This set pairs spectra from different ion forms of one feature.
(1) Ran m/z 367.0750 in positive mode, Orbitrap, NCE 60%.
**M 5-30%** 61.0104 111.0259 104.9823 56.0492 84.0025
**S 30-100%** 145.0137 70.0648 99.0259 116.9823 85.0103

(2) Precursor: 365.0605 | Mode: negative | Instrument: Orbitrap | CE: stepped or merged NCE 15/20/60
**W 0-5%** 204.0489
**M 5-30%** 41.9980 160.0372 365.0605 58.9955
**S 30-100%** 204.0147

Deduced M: 366.0677 from 367.0750 as [M+H]+; 366.0678 from 365.0605 as [M-H]-.
{"formula": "C14H17F3N2O2S2", "fragments": "from the [M-H]- precursor, 160.0372 C7H5F3N-, 58.9955 C2H3S-, 41.9980 CNO-", "smiles": "C(F)(F)(F)c1ccc(NC(=O)NCC2(O)CSCCSC2)cc1"}
